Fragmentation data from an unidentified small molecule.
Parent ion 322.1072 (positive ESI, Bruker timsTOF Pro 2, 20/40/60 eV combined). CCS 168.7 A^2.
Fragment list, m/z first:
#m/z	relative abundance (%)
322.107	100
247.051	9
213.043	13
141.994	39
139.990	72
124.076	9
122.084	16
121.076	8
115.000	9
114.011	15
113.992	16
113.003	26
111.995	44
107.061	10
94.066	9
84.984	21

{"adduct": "[M+H]+", "precursor_ion": "C14H17ClN5O2+", "formula": "C14H16ClN5O2", "rdbe": "9", "name": "3-chloro-4-[(3S,4S)-3-methoxy-4-(1-methyl-1H-1,2,3-triazol-4-yl)pyrrolidine-1-carbonyl]pyridine", "smiles": "COC1CN(C(=O)c2ccncc2Cl)CC1c1cn(C)nn1"}
